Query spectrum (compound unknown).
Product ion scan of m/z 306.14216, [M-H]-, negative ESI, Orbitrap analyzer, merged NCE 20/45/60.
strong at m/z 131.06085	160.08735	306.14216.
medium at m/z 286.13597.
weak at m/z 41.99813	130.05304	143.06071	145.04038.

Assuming [M-H]-, subtracting the adduct gives 306.14216 + 1.0073 = 307.1494 Da for the neutral.
Exam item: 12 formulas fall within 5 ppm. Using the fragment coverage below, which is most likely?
C16H19F2N3O -0.6 ppm, 100%
C19H18FN3 +3.1 ppm, 94%
C11H17N9O2 -3.5 ppm, 96%
Assigning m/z 286.13597 as C16H17FN3O- works for C16H19F2N3O; the same peak has no subformula in C11H17N9O2.
Formula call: C16H19F2N3O | -0.6 ppm | RDBE 8
Which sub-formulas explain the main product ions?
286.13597 C16H17FN3O-, loss of hydrogen fluoride (FH)
160.08735 C9H10N3-, loss of C7H8F2O
131.06085 C8H7N2-, loss of C8H11F2NO
130.05304 C8H6N2-, loss of C8H12F2NO
Observed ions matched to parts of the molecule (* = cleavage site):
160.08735 *NCCc1nc2ccccc2[nH]1
131.06085 *Cc1nc2ccccc2[nH]1
130.05304 *Cc1nc2ccccc2[nH]1
It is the C16H19F2N3O compound drawn as O=C(NCCc1nc2ccccc2[nH]1)C1CCCC(F)(F)C1.
